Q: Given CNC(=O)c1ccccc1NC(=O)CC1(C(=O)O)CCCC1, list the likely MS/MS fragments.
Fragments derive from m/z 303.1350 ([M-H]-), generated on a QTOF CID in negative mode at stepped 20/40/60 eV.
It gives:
92.051 (0.98)[C6H6N-] 109.066 (0.03)[C7H9O-] 133.078 (0.04)[C8H9N2-] 149.072 (1.00)[C8H9N2O-] 153.056 (0.08)[C8H9O3-] 241.135 (0.22)[C15H17N2O-] 285.125 (0.65)[C16H17N2O3-] 303.136 (0.10)[C16H19N2O4-]
Collision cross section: 170.9
